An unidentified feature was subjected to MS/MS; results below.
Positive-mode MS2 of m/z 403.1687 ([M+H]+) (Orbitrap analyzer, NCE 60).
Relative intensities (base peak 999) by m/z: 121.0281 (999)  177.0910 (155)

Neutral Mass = 402.1613
Precursor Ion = C21H27N2O4S+
Fragments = 177.0910 C11H13O2+; 121.0281 C7H5O2+
Formula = C21H26N2O4S
Rdbe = 10
Groups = amide, aniline nitrogen, sulfonamide, benzene ring
Smiles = CCCCOc1ccc(C(=O)Nc2ccc(N3CCCCS3(=O)=O)cc2)cc1
